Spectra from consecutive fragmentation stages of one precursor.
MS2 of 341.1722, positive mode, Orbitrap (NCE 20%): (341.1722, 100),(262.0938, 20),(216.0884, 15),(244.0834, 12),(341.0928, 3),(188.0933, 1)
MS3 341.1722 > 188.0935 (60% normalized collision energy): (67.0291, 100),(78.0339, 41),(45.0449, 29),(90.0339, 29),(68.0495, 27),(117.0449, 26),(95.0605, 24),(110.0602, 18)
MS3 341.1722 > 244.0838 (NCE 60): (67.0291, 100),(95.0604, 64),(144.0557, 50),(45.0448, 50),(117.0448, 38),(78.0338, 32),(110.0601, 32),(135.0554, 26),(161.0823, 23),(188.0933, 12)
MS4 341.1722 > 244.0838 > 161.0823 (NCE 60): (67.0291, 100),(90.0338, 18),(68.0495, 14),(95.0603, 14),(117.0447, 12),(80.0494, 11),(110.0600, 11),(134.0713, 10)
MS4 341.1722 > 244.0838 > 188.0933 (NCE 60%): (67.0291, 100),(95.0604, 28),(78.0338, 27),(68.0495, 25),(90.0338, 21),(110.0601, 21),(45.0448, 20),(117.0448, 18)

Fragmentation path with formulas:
C17H21N6O2+ -(C8H11NO2)-> C9H10N5+
C17H21N6O2+ -(C6H11N)-> C11H10N5O2+ -(C2O2)-> C9H10N5+
- What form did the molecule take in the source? [M+H]+
- Provide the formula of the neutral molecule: C17H20N6O2
- Annotation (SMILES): Cc1cc(Nc2cc(N)ncn2)c(=O)n2c1C(=O)NC21CCCCC1
- What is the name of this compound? Tomivosertib
